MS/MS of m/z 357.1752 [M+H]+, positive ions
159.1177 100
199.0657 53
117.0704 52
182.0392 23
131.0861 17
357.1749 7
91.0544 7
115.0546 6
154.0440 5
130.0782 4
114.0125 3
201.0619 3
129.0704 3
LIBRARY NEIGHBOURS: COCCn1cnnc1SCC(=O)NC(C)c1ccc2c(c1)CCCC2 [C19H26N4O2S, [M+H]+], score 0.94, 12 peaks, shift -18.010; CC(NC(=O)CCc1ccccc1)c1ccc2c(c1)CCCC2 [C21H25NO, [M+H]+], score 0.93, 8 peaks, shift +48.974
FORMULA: C19H24N4OS
DIAGNOSTIC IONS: 91.0544 = benzyl/tropylium
SMILES: CC(NC(=O)CSc1nncn1C1CC1)c1ccc2c(c1)CCCC2
INSTRUMENT: Bruker timsTOF Pro 2
COLLISION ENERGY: 20/40/60 eV combined
CCS: 194.4
